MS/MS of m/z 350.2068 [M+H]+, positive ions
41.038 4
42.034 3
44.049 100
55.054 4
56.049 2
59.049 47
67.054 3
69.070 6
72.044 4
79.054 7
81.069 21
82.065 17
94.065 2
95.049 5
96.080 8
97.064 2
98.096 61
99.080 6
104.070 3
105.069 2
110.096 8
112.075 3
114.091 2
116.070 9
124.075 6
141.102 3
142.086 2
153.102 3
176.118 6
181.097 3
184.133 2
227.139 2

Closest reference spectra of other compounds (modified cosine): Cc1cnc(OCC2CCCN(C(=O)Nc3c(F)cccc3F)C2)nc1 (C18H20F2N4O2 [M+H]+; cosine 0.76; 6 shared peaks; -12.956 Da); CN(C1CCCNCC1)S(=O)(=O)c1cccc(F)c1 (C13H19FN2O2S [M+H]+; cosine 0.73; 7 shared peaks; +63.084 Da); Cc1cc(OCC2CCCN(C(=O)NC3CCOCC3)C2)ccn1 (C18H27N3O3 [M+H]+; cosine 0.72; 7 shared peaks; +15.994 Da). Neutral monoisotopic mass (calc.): 349.2002. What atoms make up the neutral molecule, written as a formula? C18H27N3O4. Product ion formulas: 116.070 C5H10NO2+, 110.096 C7H12N+, 98.096 C6H12N+, 96.080 C6H10N+, 82.065 C5H8N+, 81.069 C6H9+, 59.049 C3H7O+, 44.049 C2H6N+. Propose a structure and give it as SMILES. CCOCC(=O)NCC1CCN(C(=O)Nc2ccccc2OC)CC1. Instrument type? Orbitrap ID-X. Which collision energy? 60% (normalized).
